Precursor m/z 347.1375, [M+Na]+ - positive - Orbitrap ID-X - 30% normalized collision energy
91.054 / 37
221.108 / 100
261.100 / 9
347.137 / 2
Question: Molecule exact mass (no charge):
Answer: 324.1474
Question: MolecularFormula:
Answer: C19H20N2O3
Question: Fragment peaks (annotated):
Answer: 261.100 C15H14N2NaO+; 221.108 C15H13N2+; 91.054 C7H7+
Question: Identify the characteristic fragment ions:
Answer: 91.054 = benzyl/tropylium
Question: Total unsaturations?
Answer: 11
Question: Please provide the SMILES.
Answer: CC(C)(OCc1nn(Cc2ccccc2)c2ccccc12)C(=O)O
Question: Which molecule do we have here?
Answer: Bindarit
